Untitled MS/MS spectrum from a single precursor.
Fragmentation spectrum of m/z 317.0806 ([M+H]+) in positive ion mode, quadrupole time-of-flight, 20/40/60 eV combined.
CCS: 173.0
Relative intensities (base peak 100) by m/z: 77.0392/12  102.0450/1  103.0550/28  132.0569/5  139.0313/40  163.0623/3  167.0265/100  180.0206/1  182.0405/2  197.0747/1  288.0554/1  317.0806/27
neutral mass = 316.0727
fragments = 167.0265 C9H8ClO+; 163.0623 C7H7N4O+; 139.0313 C8H8Cl+; 103.0550 C8H7+; 77.0392 C6H5+
diagnostic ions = 77.0392 = phenyl
formula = C15H13ClN4O2
smiles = c1(Cl)cc2c(c(CNc3ncnc4onc(C)c34)c1)OCC2
name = N-[(5-chloro-2,3-dihydro-1-benzofuran-7-yl)methyl]-3-methyl-[1,2]oxazolo[5,4-d]pyrimidin-4-amine
